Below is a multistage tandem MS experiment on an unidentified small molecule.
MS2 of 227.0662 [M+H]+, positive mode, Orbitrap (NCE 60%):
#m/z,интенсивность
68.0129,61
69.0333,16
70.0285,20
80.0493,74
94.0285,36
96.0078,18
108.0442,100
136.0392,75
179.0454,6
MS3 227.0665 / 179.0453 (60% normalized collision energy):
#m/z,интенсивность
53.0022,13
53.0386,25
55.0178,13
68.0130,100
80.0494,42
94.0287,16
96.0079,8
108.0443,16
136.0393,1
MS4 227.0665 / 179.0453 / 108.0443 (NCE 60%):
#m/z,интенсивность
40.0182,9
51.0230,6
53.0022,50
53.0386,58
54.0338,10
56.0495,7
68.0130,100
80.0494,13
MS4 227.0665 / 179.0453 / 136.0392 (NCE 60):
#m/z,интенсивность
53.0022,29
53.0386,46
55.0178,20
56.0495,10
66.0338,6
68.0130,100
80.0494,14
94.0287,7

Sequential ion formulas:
C9H11N2O5+, minus CH4O2 gives C8H7N2O3+, minus CHNO gives C7H6NO2+
1. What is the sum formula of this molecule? C9H10N2O5
2. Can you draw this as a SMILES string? O=c1ccn2c(n1)OC1C(O)C(CO)OC12
